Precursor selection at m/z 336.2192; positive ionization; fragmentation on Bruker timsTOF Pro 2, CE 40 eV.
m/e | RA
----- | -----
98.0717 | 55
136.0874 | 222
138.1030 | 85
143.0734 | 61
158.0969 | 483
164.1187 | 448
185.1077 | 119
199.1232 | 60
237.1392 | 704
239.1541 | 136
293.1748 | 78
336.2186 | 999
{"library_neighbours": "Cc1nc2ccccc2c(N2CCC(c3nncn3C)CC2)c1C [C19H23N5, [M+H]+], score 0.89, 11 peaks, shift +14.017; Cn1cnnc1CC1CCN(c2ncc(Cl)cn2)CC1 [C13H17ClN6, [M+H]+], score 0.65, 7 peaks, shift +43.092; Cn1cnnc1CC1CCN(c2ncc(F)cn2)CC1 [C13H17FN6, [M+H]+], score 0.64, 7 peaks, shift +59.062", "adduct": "[M+H]+", "neutral_mass": "335.2110", "formula": "C20H25N5", "precursor_ion": "C20H26N5+", "fragments": "293.1748 C18H21N4+, 239.1541 C16H19N2+, 237.1392 C16H17N2+, 185.1077 C12H13N2+, 164.1187 C9H14N3+, 158.0969 C11H12N+, 138.1030 C7H12N3+, 136.0874 C7H10N3+", "smiles": "CCn1cnnc1C1CCN(c2c(C)c(C)nc3ccccc23)CC1"}
